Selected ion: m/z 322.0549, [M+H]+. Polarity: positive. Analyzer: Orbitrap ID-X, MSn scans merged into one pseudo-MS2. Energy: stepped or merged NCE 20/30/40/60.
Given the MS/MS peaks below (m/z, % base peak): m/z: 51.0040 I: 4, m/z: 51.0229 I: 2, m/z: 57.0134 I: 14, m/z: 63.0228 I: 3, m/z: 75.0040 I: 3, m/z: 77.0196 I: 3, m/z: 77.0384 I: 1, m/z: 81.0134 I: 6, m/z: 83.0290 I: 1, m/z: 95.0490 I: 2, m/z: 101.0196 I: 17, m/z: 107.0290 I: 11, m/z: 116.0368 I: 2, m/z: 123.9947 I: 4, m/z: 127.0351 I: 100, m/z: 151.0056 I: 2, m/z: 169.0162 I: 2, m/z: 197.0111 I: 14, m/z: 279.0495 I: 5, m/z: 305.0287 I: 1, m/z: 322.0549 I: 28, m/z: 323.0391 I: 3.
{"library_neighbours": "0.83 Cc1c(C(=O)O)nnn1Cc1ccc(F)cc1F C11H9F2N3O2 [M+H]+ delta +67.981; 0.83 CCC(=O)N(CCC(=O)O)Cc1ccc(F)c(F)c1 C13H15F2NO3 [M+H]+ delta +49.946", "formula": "C15H10ClF2N3O", "name": "6-CHLORO-N-[(2,4-DIFLUOROPHENYL)METHYL]IMIDAZO[1,2-A]PYRIDINE-2-CARBOXAMIDE", "smiles": "O=C(NCc1ccc(F)cc1F)c1cn2cc(Cl)ccc2n1"}
